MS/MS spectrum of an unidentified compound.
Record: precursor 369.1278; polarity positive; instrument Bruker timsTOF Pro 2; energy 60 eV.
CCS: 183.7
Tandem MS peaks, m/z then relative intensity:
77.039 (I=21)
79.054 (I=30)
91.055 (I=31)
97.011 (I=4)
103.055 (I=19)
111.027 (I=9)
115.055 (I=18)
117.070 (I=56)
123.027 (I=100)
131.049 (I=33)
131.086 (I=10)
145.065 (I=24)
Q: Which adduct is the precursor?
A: [M+H]+
Q: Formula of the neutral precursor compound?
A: C20H20N2O3S
Q: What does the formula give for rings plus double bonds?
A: 12
Q: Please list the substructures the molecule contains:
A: amide, imide, benzene ring, thiophene
Q: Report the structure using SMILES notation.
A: O=C1N(CC(=O)N2CCc3sccc3C2)C(=O)CC1(C)c1ccccc1
